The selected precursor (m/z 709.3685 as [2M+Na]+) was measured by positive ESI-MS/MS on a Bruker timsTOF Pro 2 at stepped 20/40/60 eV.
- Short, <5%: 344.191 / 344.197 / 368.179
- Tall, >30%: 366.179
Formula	C19H25N3O3
Precursor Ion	C38H50N6NaO6+
Rdbe	9
